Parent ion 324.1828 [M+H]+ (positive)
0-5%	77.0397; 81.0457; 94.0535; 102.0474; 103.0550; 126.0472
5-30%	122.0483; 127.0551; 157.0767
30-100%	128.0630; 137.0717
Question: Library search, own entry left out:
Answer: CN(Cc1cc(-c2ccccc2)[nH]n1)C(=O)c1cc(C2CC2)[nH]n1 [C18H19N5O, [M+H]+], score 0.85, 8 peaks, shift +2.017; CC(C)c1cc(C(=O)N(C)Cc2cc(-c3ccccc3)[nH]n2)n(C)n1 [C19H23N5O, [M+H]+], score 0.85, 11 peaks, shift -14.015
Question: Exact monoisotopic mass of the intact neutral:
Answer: 323.1746
Question: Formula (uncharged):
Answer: C18H21N5O
Question: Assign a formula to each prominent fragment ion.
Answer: 157.0767 C10H9N2+; 137.0717 C7H9N2O+; 81.0457 C4H5N2+
Question: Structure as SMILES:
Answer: CCc1cc(C(=O)N(C)Cc2cc(-c3ccccc3)[nH]n2)nn1C
Question: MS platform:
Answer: Bruker timsTOF Pro 2
Question: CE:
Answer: 60 eV
Question: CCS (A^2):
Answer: 184.3
